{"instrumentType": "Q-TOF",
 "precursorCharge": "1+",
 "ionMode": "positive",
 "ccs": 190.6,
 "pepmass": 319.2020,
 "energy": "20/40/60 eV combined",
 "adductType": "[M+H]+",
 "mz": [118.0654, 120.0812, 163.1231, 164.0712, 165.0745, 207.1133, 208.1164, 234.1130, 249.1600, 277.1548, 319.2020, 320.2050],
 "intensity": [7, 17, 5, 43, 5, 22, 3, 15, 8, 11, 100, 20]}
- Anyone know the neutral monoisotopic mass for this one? 318.1943
- Determine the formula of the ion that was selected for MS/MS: C18H27N2O3+
- Which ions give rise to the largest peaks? 277.1548 C15H21N2O3+; 249.1600 C14H21N2O2+; 234.1130 C13H16NO3+; 207.1133 C11H15N2O2+; 164.0712 C9H10NO2+; 163.1231 C10H15N2+; 120.0812 C8H10N+; 118.0654 C8H8N+
- Interpret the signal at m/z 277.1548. C15H21N2O3+
- Identify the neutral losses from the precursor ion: C3H6 (propene) to 277.1548
- Anyone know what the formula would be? C18H26N2O3
- Ring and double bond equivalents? 7
- Does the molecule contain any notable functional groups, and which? ester, tertiary amine, aniline nitrogen, benzene ring, piperazine
- Proposed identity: oxolan-3-yl 4-[4-(propan-2-yl)piperazin-1-yl]benzoate
- Putative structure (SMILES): CC(C)N1CCN(c2ccc(C(=O)OC3CCOC3)cc2)CC1
